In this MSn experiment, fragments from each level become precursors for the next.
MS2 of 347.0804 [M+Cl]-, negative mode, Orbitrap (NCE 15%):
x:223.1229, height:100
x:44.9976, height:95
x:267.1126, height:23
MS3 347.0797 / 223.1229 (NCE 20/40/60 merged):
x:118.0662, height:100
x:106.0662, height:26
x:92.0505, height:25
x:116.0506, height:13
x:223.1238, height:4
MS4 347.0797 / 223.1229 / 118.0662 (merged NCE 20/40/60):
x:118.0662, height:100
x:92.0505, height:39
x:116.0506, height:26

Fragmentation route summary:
C17H16ClN2O4-, minus C2HClO4 gives C15H15N2-, minus C7H7N gives C8H8N-
FORMULA: C17H16N2O4
SMILES: c1ccccc1N1CC(COC(=O)Nc2ccccc2)OC1=O
